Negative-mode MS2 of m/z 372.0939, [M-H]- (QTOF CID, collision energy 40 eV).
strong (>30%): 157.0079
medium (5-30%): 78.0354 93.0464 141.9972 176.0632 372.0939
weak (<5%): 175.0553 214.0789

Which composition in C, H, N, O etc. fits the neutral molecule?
C17H16FN5O2S
2D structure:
O=S(=O)(NC1CCc2nnc(-c3ccc(F)cc3)n2C1)c1cccnc1
